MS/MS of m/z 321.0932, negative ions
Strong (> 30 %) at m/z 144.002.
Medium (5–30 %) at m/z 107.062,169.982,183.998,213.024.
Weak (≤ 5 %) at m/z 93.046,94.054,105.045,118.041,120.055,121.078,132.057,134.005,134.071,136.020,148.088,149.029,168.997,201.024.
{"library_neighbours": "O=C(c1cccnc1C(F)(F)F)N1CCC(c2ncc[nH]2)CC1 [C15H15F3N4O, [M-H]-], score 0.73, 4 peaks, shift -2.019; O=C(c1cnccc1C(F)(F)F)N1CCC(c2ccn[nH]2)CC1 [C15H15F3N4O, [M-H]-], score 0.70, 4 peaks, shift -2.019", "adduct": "[M-H]-", "candidate_formulas": "C15H16ClFN4O (+2.5 ppm), C11H21ClF2O6 (+3.1 ppm), C14H17F3O5 (-7.2 ppm); 68 CHNOPSFCl formulas within 10 ppm", "formula": "C15H16ClFN4O", "precursor_ion": "C15H15ClFN4O-", "fragments": "213.024 C9H7ClFN2O-; 183.998 C8H4ClFNO-; 169.982 C7H2ClFNO-; 144.002 C6H4ClFN-; 134.071 C7H8N3-; 134.005 C7HFNO-; 132.057 C7H6N3-; 107.062 C6H7N2-", "smiles": "c12c[nH]nc1C(C)CN(CC(=O)Nc1ccc(Cl)c(F)c1)C2", "instrument": "Bruker timsTOF Pro 2", "collision_energy": "60 eV", "ccs": "177.9"}
